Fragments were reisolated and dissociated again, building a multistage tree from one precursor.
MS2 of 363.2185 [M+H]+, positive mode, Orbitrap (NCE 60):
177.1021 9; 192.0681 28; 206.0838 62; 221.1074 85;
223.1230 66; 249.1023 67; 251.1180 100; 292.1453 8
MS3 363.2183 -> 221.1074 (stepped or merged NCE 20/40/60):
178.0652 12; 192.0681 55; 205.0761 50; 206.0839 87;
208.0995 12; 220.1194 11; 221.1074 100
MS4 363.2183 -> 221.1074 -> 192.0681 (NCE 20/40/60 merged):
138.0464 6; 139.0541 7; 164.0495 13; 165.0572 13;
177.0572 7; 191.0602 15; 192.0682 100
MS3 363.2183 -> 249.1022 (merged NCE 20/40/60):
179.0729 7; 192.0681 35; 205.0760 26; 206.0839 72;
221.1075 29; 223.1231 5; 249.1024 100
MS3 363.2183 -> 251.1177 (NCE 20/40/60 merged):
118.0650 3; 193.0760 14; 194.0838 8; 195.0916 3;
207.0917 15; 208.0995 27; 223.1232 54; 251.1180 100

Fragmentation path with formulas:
C22H27N4O+ -(C7H14N2O)-> C15H13N2+ -(C2H5)-> C13H8N2+
C22H27N4O+ -(C6H14N2)-> C16H13N2O+
C22H27N4O+ -(C6H12N2)-> C16H15N2O+
What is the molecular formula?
C22H26N4O
SMILES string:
CCc1ccc(-c2cn3cc(C(=O)N4CCCN(C)CC4)ccc3n2)cc1
Which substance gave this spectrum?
1-[2-(4-ETHYLPHENYL)IMIDAZO[1,2-A]PYRIDINE-6-CARBONYL]-4-METHYL-1,4-DIAZEPANE
